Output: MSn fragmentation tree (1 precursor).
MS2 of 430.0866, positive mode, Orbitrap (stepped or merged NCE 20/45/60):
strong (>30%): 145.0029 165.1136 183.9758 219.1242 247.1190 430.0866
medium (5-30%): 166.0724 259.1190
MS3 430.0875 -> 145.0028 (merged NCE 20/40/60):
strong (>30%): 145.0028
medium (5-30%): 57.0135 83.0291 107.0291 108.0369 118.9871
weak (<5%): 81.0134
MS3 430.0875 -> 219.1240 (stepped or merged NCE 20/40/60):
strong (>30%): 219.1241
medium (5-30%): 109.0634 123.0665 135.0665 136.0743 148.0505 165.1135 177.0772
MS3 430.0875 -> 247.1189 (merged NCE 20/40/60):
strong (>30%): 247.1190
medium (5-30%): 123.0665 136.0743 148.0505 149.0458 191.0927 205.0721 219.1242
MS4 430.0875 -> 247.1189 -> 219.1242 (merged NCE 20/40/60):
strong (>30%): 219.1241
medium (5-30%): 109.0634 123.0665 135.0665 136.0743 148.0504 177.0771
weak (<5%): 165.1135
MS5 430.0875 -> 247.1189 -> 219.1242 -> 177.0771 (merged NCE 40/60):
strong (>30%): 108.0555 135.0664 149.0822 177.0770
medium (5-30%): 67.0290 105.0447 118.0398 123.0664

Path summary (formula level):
C19H21BrN5O2+ -(C8H6BrNO)-> C11H15N4O+
C19H21BrN5O2+ -(C7H6BrN)-> C12H15N4O2+ -(CO)-> C11H15N4O+ -(C3H6)-> C8H9N4O+
{"adduct": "[M+H]+", "formula": "C19H20BrN5O2", "smiles": "O=C(Nc1cncnc1N1CCCC1)C1CC(=O)N(c2cccc(Br)c2)C1", "name": "1-(3-bromophenyl)-5-oxo-N-[4-(pyrrolidin-1-yl)pyrimidin-5-yl]pyrrolidine-3-carboxamide"}
